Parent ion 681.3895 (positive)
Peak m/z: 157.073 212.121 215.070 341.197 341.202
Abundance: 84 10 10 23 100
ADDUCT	[2M+H]+
NEUTRAL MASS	340.1899
FORMULA	C19H24N4O2
FRAGMENTS	341.197 C19H25N4O2+, 157.073 C5H9N4O2+
SMILES	Cn1cnn(CC(=O)N2CCCC2C2CCCc3ccccc32)c1=O
INSTRUMENT	Bruker timsTOF Pro 2
COLLISION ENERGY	stepped 20/40/60 eV
CCS	257.8
